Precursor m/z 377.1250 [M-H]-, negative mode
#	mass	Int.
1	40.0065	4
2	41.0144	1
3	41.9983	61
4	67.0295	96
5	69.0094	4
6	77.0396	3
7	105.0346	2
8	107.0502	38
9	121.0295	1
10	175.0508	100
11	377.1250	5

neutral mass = 378.1328
candidate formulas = C20H18N4O4 (-1.4 ppm), C10H22ClF3N8S (-1.6 ppm), C12H25ClF2N4O3S (+5.0 ppm); 63 CHNOPSFCl formulas within 5 ppm
formula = C20H18N4O4
diagnostic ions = 41.9983 = cyanate
groups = carbamate, benzene ring, pyrazole
smiles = O=C(N=C(NC(=O)OCc1ccccc1)n1cccn1)OCc1ccccc1
instrument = Orbitrap ID-X, MSn scans merged into one pseudo-MS2
collision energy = NCE 20/30/40/60 merged
